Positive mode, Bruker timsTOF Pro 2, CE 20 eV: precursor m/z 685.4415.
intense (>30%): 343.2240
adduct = [2M+H]+
formula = C18H26N6O
fragments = 343.2240 C18H27N6O+
